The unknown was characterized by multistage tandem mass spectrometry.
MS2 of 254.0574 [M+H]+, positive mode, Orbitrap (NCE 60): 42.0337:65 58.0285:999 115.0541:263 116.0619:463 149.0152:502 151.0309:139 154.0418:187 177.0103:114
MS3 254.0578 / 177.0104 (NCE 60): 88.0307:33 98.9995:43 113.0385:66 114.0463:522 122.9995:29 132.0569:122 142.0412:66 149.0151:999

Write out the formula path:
C12H13ClNO3+, minus C2H7NO2 gives C10H6ClO+
Formula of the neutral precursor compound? C12H12ClNO3
What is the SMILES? CN1C(=O)CC(C(=O)O)C1c1cccc(Cl)c1
